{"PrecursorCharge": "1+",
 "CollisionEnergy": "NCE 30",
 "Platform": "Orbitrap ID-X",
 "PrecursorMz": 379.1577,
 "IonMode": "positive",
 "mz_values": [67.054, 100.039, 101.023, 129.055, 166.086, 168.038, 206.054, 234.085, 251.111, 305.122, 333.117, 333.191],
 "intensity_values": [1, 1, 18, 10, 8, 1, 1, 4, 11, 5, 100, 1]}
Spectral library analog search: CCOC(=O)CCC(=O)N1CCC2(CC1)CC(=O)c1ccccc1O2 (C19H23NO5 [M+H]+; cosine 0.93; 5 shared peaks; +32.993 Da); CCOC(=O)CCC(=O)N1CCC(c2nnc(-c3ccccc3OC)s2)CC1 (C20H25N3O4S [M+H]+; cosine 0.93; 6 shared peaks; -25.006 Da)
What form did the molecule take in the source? [M+H]+
Candidate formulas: C17H28Cl2F4 (0.0 ppm), C15H25Cl2FN6 (+0.6 ppm), C15H21F3N4O4 (-2.8 ppm), C13H24ClFN8S (-3.4 ppm), C16H25F2N2O4P (-4.2 ppm); 55 CHNOPSFCl formulas within 5 ppm
Formula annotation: C15H21F3N4O4
Key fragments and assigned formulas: 333.117 C13H16F3N4O3+, 305.122 C12H16F3N4O2+, 251.111 C9H14F3N4O+, 234.085 C9H11F3N3O+, 166.086 C9H12NO2+, 129.055 C6H9O3+, 101.023 C4H5O3+
Write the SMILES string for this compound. CCOC(=O)CCC(=O)N1CCC(n2nc(C(F)(F)F)n(C)c2=O)CC1
